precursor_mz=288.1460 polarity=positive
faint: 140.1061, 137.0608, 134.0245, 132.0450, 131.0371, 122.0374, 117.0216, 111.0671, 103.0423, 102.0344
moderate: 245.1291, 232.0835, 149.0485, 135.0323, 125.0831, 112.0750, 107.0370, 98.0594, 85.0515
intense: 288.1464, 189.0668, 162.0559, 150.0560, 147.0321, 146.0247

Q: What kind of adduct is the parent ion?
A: [M+H]+
Q: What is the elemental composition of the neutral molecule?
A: C14H17N5O2
Q: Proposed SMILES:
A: CCCCn1nnnc1COc1ccc(C#N)cc1OC
Q: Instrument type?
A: Bruker timsTOF Pro 2
Q: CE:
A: stepped 20/40/60 eV
Q: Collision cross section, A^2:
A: 171.3
